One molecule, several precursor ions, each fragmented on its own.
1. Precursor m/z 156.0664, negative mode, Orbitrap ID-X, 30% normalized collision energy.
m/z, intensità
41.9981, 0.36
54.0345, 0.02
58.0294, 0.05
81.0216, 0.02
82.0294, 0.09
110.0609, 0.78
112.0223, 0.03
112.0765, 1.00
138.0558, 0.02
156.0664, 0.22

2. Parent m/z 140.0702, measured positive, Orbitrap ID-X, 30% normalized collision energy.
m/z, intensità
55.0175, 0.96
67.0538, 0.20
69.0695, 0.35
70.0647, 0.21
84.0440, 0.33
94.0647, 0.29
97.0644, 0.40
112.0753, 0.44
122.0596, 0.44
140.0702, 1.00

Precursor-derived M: 157.0737 from 156.0664 as [M-H]-, 157.0735 from 140.0702 as [M+H-H2O]+.
Formula	C7H11NO3
Fragments	from the [M+H-H2O]+ precursor, 122.0596 C7H8NO+, 112.0753 C6H10NO+, 97.0644 C6H9O+, 69.0695 C5H9+, 55.0175 C3H3O+
Class	Organoheterocyclic compounds / Pyrrolidines
Smiles	C1(=O)CCC(CCC(=O)O)N1
